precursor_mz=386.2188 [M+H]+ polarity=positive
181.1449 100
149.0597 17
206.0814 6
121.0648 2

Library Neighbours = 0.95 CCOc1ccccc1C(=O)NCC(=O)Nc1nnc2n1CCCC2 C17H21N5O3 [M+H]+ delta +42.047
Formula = C20H27N5O3
Fragments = 206.0814 C11H12NO3+, 181.1449 C9H17N4+, 149.0597 C9H9O2+
Rdbe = 10
Groups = amide, benzene ring, piperidine
Smiles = CCOc1ccccc1C(=O)NCC(=O)N1CCC(c2nncn2CC)CC1
Instrument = Orbitrap ID-X
Collision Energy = NCE 30
